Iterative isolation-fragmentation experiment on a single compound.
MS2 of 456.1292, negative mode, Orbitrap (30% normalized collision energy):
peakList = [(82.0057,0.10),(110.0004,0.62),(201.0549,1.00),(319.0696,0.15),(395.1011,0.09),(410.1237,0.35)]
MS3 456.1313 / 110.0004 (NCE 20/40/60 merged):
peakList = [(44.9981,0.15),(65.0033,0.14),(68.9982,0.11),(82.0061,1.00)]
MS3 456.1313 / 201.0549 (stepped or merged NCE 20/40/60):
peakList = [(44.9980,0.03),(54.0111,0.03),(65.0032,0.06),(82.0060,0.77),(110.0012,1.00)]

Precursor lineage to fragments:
C23H22NO9-, minus C18H20NO6 gives C5H2O3-
C23H22NO9-, minus C11H13NO6 gives C12H9O3-
Ion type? [M+HCOO]-. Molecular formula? C22H21NO7. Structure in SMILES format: COc1cc(NC(=O)c2cc(=O)c(OCc3ccccc3)co2)cc(OC)c1OC.
